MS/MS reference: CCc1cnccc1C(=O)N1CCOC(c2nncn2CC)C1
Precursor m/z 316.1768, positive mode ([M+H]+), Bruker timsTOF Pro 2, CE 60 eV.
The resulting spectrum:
[
70.0408 (int. 3.6)
77.0393 (int. 37.0)
78.0346 (int. 46.6)
79.0551 (int. 20.6)
80.0517 (int. 7.6)
89.0396 (int. 2.2)
93.0578 (int. 2.3)
98.0721 (int. 2.3)
104.0504 (int. 2.5)
106.0657 (int. 100.0)
107.0496 (int. 4.5)
116.0502 (int. 11.4)
133.0528 (int. 6.6)
134.0606 (int. 29.5)
]
Ion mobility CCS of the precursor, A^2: 173.3
